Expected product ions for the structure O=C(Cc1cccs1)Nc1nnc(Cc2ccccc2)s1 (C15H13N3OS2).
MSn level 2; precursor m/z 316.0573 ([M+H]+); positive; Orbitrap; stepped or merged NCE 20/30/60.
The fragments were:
m=43.0291 i=2
m=58.9949 i=10
m=75.0010 i=20
m=85.9694 i=2
m=91.0541 i=20
m=97.0105 i=27
m=114.0120 i=38
m=125.0053 i=6
m=139.9912 i=8
m=150.0369 i=2
m=192.0588 i=100
m=218.0382 i=30
m=316.0571 i=78
